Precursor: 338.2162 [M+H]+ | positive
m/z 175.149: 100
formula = C19H31NO2S
smiles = C(C)(C)(C)c1cc(C)c(CN2CCS(=O)(=O)CCC2C)c(C)c1
instrument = Bruker timsTOF Pro 2
collision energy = 20 eV
ccs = 185.1
